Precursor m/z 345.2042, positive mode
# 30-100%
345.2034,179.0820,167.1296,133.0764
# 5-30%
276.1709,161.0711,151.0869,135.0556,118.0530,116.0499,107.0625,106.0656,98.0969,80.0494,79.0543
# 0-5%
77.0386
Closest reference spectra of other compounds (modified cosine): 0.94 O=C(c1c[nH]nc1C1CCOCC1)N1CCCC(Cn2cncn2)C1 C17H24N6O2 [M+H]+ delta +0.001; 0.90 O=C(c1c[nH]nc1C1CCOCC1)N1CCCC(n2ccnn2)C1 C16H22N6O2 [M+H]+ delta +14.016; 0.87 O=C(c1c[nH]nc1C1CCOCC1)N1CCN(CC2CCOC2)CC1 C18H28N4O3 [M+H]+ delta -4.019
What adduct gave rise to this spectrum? [M+H]+
Formula: C17H24N6O2
Which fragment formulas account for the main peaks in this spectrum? 179.0820 C9H11N2O2+; 167.1296 C8H15N4+; 161.0711 C9H9N2O+; 151.0869 C8H11N2O+; 133.0764 C8H9N2+; 118.0530 C7H6N2+; 106.0656 C7H8N+; 98.0969 C6H12N+
Structure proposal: O=C(c1c[nH]nc1C1CCOCC1)N1CCCC(Cn2ccnn2)C1
MS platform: Bruker timsTOF Pro 2
Which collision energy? 20/40/60 eV combined
CCS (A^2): 173.6
